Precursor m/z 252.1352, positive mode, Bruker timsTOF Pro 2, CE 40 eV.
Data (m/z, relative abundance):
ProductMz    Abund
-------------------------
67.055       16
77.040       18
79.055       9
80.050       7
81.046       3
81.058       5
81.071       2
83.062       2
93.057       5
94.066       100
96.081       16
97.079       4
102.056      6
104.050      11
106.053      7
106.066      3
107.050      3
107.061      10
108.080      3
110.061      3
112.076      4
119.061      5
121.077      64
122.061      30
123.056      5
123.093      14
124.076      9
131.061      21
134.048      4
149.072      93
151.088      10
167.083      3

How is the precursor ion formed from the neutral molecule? [M+H]+
What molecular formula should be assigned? C12H17N3O3
Give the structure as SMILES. CC(C)c1ncncc1C(=O)N(C)C(C)C(=O)O
